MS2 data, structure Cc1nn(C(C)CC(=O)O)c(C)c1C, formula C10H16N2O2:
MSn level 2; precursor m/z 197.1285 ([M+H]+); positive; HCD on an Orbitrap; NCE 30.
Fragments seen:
111.092:100 151.123:26 137.107:18 69.033:18 197.128:14 179.118:13 97.076:4 87.044:3 43.018:3 55.054:3
